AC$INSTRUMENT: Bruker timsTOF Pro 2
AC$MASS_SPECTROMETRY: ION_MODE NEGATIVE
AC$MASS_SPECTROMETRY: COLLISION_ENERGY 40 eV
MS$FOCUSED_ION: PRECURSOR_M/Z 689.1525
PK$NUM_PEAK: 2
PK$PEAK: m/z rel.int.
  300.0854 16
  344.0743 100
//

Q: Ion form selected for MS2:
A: [2M-H]-
Q: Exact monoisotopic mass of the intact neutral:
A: 345.0802
Q: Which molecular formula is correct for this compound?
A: C15H20ClNO4S
Q: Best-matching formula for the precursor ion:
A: C30H39Cl2N2O8S2-
Q: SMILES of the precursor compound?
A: Cc1ccc(Cl)cc1S(=O)(=O)N1CCCC(CCC(=O)O)C1
